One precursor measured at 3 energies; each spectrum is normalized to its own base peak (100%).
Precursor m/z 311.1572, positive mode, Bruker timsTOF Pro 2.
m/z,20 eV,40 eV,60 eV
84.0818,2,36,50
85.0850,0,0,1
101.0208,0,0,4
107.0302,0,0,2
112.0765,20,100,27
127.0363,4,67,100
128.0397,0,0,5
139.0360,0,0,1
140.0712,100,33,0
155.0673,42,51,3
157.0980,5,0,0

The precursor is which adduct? [M+H]+. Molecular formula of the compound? C16H20F2N2O2. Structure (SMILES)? CC(C)(NC(=O)CN1CCCCC1=O)c1ccc(F)c(F)c1.
